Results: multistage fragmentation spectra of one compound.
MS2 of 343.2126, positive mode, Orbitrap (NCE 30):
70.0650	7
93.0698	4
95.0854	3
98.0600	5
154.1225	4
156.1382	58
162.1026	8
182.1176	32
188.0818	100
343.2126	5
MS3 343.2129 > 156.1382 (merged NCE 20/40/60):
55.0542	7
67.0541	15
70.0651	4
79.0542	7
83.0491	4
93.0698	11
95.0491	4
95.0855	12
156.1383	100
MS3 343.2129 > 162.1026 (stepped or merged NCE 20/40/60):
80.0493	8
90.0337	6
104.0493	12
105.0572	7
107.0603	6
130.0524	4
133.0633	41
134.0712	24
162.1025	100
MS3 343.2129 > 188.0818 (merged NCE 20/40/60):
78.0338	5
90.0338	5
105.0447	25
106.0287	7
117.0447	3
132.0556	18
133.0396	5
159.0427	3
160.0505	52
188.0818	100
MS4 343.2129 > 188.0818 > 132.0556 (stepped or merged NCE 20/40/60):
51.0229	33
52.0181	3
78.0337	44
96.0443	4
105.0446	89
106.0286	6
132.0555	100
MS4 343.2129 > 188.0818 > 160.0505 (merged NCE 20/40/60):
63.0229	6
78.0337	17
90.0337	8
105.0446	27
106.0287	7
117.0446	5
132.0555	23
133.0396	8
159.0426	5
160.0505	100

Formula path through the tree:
C19H27N4O2+ -(C10H9N3O)-> C9H18NO+
C19H27N4O2+ -(C10H15NO2)-> C9H12N3+
C19H27N4O2+ -(C9H17NO)-> C10H10N3O+ -(C3H4O)-> C7H6N3+
C19H27N4O2+ -(C9H17NO)-> C10H10N3O+ -(C2H4)-> C8H6N3O+
{"adduct": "[M+H]+", "formula": "C19H26N4O2", "smiles": "CCn1ncc2ccc(NC(=O)N3CCCC3C3CCOCC3)cc21"}
